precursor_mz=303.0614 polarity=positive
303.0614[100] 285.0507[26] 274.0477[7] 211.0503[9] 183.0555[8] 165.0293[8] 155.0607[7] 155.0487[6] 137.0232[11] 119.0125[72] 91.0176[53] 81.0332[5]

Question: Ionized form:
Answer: [M+H]+
Question: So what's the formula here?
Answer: C14H10N2O6
Question: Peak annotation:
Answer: 285.0507 C14H9N2O5+; 119.0125 C7H3O2+; 91.0176 C6H3O+
Question: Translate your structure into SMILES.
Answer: O=C(O)c1cc(N=Nc2ccc(O)c(C(=O)O)c2)ccc1O
Question: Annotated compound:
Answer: Olsalazine
Question: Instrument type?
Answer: Orbitrap ID-X
Question: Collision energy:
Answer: NCE 20/45/60 merged
